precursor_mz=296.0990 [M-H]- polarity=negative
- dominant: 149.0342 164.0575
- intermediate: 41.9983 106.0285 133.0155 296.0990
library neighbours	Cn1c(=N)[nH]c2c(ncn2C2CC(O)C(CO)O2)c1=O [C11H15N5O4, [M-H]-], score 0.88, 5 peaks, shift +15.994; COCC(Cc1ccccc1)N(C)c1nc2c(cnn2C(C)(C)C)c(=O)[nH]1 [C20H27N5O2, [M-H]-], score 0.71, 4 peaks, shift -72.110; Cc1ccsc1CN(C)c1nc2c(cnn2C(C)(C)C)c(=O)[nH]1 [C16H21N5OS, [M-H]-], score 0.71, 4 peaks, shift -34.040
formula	C11H15N5O5
precursor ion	C11H14N5O5-
np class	Carbohydrates; Nucleosides
groups	alcohol; methoxy; imidazole; pyrimidine
name	Spongosine
smiles	COc1nc(N)c2ncn(C3OC(CO)C(O)C3O)c2n1
reported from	Vibrio harveyi
instrument	Orbitrap ID-X, MSn scans merged into one pseudo-MS2
collision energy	NCE 20/30/40/60 merged
